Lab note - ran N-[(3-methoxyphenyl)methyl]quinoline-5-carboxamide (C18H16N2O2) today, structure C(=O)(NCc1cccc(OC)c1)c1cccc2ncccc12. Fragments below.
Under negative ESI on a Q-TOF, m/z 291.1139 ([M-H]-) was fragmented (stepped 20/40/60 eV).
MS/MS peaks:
128.0501|100 "C9H6N-"
134.0605|34 "C8H8NO-"
162.0588|12
291.1148|93 "C18H15N2O2-"
CCS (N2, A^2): 172.8
